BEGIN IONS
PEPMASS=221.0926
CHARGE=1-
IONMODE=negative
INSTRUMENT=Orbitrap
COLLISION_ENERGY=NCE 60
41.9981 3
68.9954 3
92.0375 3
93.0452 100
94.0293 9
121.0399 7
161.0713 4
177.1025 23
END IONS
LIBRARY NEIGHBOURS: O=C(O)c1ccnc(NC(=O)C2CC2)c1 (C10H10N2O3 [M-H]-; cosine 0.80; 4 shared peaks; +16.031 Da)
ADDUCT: [M-H]-
FORMULA: C11H14N2O3
SMILES: CC(C)(C)C(=O)Nc1ccncc1C(=O)O
